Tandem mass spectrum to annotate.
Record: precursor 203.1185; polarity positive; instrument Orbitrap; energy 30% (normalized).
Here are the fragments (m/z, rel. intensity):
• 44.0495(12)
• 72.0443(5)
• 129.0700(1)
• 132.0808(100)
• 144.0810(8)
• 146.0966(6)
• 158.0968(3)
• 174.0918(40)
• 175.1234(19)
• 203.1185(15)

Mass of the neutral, [M+H]+ basis: 203.1185 - 1.0073 = 202.1112 Da
Tolerance 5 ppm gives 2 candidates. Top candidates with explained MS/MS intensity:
C9H15FN2O2 -2.6 ppm, 9%
C12H14N2O +3.0 ppm, 100%
The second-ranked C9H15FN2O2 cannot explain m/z 144.0810, whereas C12H14N2O assigns it as C10H10N+.
The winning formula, C12H14N2O, shows a +3.0 ppm deviation and RDBE 7.
Explaining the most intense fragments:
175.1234 C11H15N2+, loss of carbon monoxide (CO)
174.0918 C11H12NO+, loss of CH3N
146.0966 C10H12N+, loss of C2H3NO
144.0810 C10H10N+, loss of C2H5NO
132.0808 C9H10N+, loss of C3H5NO
72.0443 C3H6NO+, loss of C9H9N
44.0495 C2H6N+, loss of C10H9NO
Putative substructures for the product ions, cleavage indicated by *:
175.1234 *CNCC1c2ccccc2CCN1*
146.0966 *CC1c2ccccc2CCN1*
144.0810 *CC1c2ccccc2CCN1*
132.0808 *C1c2ccccc2CCN1*
Best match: L-Praziquanamine (C12H14N2O), SMILES O=C1CNCC2c3ccccc3CCN12
